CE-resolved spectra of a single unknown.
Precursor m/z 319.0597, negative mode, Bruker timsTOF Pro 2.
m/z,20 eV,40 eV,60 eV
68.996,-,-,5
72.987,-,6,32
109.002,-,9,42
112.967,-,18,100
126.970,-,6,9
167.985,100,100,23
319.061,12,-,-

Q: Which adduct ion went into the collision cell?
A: [M-H]-
Q: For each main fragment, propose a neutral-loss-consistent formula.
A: 167.985 C3HF3N3S-
Q: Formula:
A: C10H11F3N6OS
Q: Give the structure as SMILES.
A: CCCn1cc(NC(=O)Nc2nnc(C(F)(F)F)s2)cn1
Q: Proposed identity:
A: 3-(1-propyl-1H-pyrazol-4-yl)-1-[5-(trifluoromethyl)-1,3,4-thiadiazol-2-yl]urea
